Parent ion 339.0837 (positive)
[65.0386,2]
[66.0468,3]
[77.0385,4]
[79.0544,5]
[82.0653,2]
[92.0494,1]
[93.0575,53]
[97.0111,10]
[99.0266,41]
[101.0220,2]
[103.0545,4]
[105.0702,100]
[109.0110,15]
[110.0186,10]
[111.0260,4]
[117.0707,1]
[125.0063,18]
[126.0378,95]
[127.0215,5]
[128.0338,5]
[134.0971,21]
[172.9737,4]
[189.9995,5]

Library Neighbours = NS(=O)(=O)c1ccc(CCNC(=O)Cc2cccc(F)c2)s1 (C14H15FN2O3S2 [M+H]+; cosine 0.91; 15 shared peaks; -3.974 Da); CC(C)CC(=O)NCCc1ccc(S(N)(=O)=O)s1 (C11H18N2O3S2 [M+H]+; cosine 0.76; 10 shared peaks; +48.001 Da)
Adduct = [M+H]+
Formula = C15H18N2O3S2
Rdbe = 8
Smiles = Cc1ccc(CC(=O)NCCc2ccc(S(N)(=O)=O)s2)cc1
Name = 2-(4-methylphenyl)-N-[2-(5-sulfamoylthiophen-2-yl)ethyl]acetamide
Instrument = Bruker timsTOF Pro 2
Collision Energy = 40 eV
Ccs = 174.4
